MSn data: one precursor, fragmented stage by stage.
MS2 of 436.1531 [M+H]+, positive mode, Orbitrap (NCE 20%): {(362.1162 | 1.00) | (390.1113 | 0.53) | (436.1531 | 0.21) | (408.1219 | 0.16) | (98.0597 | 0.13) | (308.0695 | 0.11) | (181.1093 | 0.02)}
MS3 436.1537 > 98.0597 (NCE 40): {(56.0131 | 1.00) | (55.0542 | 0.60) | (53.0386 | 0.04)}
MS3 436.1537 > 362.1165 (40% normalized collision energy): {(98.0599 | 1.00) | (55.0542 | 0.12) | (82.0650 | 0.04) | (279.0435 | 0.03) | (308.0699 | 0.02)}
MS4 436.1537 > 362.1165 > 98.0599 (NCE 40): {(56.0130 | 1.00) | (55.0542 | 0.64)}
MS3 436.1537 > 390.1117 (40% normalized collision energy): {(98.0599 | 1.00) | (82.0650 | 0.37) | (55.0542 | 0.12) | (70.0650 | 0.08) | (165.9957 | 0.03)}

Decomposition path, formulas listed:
C20H26N3O6S+ -(C15H18N2O5S)-> C5H8NO+
C20H26N3O6S+ -(C3H6O2)-> C17H20N3O4S+ -(C12H12N2O3S)-> C5H8NO+
C20H26N3O6S+ -(C2H6O)-> C18H20N3O5S+
Best-fit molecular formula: C20H25N3O6S
Can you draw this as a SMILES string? CCOC(=O)C1CCN(S(=O)(=O)c2ccc3onc(C(=O)N4CCCC4)c3c2)CC1
What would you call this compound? ETHYL 1-{[3-(PYRROLIDINE-1-CARBONYL)-1,2-BENZOXAZOL-5-YL]SULFONYL}PIPERIDINE-4-CARBOXYLATE
